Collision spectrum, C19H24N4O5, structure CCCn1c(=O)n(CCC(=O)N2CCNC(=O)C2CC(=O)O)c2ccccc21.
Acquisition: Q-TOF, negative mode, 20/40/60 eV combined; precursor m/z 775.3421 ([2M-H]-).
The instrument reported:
157.0610=7% C6H9N2O3-;175.0883=21% C10H11N2O-;211.0719=55% C9H11N2O4-;212.0711=6% C13H10NO2-;387.1672=100% C19H23N4O5-
